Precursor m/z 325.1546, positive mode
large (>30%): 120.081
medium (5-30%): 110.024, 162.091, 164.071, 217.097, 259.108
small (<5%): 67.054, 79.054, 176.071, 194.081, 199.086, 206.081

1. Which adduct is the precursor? [M+H]+
2. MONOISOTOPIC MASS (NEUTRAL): 324.1474
3. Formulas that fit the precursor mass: C19H20N2O3 (-0.2 ppm), C9H18F2N8O3 (+1.0 ppm), C13H26Cl2N4O (-3.2 ppm), C16H21FN2O4 (-3.7 ppm), C12H17FN8O2 (+4.5 ppm); 20 CHNOPSFCl formulas within 5 ppm
4. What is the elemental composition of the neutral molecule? C19H20N2O3
5. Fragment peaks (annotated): 259.108 C14H15N2O3+; 217.097 C12H13N2O2+; 164.071 C9H10NO2+; 162.091 C10H12NO+; 120.081 C8H10N+
6. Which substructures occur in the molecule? amide, imide, benzene ring
7. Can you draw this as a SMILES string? CC(=O)N(CN1C(=O)C2C3C=CC(C3)C2C1=O)c1ccc(C)cc1
8. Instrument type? Orbitrap ID-X
9. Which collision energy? NCE 30
